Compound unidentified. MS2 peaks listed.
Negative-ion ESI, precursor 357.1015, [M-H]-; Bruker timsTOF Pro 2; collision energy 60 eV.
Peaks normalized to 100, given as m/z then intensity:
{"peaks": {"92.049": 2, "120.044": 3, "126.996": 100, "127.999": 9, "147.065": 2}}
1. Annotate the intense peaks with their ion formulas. 126.996 C6H4ClO-
2. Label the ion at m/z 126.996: C6H4ClO-
3. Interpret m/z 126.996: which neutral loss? C13H14N2O2
4. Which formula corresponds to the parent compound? C19H19ClN2O3
5. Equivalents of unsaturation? 11
6. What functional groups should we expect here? amide; benzene ring; pyridine; aryl chloride
7. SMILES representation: O=C(c1cc2c([nH]c1=O)CCCC2)N1CC(Oc2ccccc2Cl)C1
